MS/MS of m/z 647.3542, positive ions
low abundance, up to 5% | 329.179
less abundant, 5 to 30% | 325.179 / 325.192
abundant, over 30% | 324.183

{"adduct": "[2M+H]+", "formula": "C18H21N5O", "fragments": "324.183 C18H22N5O+", "instrument": "Bruker timsTOF Pro 2", "collision_energy": "20 eV", "ccs": "281.8"}
